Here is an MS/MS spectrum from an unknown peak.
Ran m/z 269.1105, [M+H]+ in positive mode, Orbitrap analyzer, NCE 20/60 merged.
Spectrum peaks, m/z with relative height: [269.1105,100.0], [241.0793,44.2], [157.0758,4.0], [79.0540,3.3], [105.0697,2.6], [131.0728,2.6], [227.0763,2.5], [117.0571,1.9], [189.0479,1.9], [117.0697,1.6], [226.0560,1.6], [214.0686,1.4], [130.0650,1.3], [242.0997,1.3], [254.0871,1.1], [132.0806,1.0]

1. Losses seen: C2H4 (ethylene) to 241.0793
2. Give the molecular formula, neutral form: C16H16N2S
3. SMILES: c1c(-c2ccc(C)cc2)nc2sc3c(n12)CCCC3
4. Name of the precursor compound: Pifithrin-Beta
